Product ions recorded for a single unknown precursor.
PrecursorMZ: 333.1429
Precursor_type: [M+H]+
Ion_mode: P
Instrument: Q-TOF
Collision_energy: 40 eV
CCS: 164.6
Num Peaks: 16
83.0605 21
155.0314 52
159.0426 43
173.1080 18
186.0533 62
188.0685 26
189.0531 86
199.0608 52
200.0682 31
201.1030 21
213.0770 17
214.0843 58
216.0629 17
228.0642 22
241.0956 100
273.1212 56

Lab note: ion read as [M+H]+, so M = 333.1429 - 1.0073 = 332.1356 Da.
Taking C15H19F3N2O3 from the 63 candidates at 10 ppm (+2.5 ppm error, RDBE 6).
Assigned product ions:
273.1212 C13H16F3N2O+, loss of C2H4O2
241.0956 C12H12F3N2+, loss of C3H8O3
214.0843 C11H11F3N+, loss of C4H9NO3
200.0682 C10H9F3N+, loss of C5H11NO3
199.0608 C10H8F3N+, loss of C5H12NO3
189.0531 C9H8F3O+, loss of C6H12N2O2
188.0685 C9H9F3N+, loss of C6H11NO3
186.0533 C9H7F3N+, loss of C6H13NO3
159.0426 C8H6F3+, loss of C7H14N2O3
These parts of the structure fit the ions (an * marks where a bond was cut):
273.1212 *C(C(=O)N1CCN(*)CC1)c1ccccc1C(F)(F)F
189.0531 *C(OC)c1ccccc1C(F)(F)F
159.0426 *C(*)c1ccccc1C(F)(F)F
Spectrum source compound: COC(C(=O)N1CCN(OC)CC1)c1ccccc1C(F)(F)F, C15H19F3N2O3.
